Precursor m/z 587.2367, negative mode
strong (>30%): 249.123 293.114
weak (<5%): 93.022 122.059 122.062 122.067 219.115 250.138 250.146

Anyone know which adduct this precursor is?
[2M-H]-
Which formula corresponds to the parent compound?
C14H18N2O5
Can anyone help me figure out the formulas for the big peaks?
293.114 C14H17N2O5-, 249.123 C13H17N2O3-
Detected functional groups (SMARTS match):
carboxylic acid; amide; pyridine
Molecular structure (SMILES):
C(=O)(NC1(C(=O)O)CCOCC1)c1ccnc(OCC)c1
Instrument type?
Bruker timsTOF Pro 2
Energy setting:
40 eV
CCS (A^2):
239.6
